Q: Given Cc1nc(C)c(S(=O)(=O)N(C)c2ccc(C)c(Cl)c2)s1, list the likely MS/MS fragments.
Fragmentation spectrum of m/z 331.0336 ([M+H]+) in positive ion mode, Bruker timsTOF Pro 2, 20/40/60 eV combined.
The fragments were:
Product m/z  abundance
70.9958  3
72.0034  5
73.0114  7
91.0550  6
113.0300  26
114.0377  46
118.0657  3
125.0158  4
154.0423  31
155.0497  20
177.9996  29
331.0345  100
